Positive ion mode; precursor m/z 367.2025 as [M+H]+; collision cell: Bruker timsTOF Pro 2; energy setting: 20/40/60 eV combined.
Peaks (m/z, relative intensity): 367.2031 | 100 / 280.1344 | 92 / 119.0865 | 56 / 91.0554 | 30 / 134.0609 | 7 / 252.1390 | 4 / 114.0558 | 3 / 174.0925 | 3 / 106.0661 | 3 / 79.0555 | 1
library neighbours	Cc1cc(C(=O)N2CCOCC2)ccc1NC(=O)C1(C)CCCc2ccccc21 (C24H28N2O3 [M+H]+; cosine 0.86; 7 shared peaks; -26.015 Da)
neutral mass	366.1943
formula	C22H26N2O3
fragments	280.1344 C18H18NO2+, 252.1390 C17H18NO+, 134.0609 C8H8NO+, 119.0865 C9H11+, 91.0554 C7H7+
neutral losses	C4H9NO (morpholine) to 280.1344
smiles	Cc1c(NC(=O)C(C)(C)c2ccccc2)cccc1C(=O)N1CCOCC1
